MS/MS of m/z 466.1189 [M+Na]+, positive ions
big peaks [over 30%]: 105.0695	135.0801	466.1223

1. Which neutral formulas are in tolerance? C14H21ClF3N7O4 (+0.3 ppm), C16H24ClF6NO4 (-0.3 ppm), C25H21N3O3S (-1.5 ppm), C15H26ClN3O10 (-2.2 ppm), C16H20F2N7O4P (+3.2 ppm); 127 CHNOPSFCl formulas within 5 ppm
2. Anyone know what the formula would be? C25H21N3O3S
3. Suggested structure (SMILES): COc1ccc(CCn2c(-c3cccs3)nc3c(c(=O)c4ccccc4n3C)c2=O)cc1
4. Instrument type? Orbitrap ID-X
5. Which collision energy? stepped or merged NCE 20/60
